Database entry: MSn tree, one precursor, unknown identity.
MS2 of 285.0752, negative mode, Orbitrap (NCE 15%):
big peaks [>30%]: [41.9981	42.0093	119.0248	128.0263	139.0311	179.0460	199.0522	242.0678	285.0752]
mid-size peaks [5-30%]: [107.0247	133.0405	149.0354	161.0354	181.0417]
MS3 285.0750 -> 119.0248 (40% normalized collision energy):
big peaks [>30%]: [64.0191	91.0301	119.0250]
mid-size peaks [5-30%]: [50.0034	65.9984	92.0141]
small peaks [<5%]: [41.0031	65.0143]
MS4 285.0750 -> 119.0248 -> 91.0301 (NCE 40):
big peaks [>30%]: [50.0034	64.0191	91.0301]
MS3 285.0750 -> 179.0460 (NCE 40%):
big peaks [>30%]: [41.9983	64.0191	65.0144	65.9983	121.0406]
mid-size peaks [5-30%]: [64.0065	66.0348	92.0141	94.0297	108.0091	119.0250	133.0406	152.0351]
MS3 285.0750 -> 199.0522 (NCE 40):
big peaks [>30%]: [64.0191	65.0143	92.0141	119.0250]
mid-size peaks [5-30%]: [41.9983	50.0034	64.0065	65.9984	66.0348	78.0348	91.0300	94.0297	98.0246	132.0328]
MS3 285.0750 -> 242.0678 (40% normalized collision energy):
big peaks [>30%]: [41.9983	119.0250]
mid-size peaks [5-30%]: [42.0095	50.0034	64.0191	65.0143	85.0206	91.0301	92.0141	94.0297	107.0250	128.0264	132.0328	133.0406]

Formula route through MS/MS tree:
C9H10FN6O4- -(CH2N4O)-> C8H8FN2O3-
C9H10FN6O4- -(CHNO)-> C8H9FN5O3-
- So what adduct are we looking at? [M-H]-
- What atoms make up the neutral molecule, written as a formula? C9H11FN6O4
- Best-matching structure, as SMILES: [N-]=[N+]=NC1C(CO)OC(n2cc(F)c(N)nc2=O)C1O
